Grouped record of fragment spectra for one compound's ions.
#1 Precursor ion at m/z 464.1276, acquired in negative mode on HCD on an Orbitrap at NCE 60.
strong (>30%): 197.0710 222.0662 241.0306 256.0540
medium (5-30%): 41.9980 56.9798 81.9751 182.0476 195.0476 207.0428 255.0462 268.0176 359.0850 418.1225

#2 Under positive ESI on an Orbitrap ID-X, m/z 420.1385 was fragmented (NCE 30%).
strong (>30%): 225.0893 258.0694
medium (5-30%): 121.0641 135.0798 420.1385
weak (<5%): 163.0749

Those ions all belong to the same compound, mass 419.1294 from 464.1276 as [M+HCOO]-; 419.1312 from 420.1385 as [M+H]+.
Question: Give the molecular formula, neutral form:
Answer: C23H21N3O3S
Question: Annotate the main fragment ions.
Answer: from the [M+H]+ precursor, 258.0694 C13H12N3OS+; 163.0749 C10H11O2+; 135.0798 C9H11O+; 121.0641 C8H9O+
Question: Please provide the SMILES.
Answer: COc1cccc(CCC(=O)Nc2ccc3c(c2)Sc2ncccc2C(=O)N3C)c1
